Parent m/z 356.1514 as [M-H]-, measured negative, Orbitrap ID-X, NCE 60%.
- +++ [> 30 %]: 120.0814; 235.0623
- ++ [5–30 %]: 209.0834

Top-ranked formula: C21H19N5O
Identify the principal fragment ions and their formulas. 235.0623 C13H7N4O-; 209.0834 C12H9N4-; 120.0814 C8H10N-
Can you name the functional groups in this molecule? urea, benzene ring, pyridine, imidazole
Q: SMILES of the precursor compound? c1cc(-c2nc3ccccn3c2NC(=O)Nc2ccc(C)c(C)c2)ccn1
Compound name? 1-(3,4-DIMETHYLPHENYL)-3-[2-(PYRIDIN-4-YL)IMIDAZO[1,2-A]PYRIDIN-3-YL]UREA
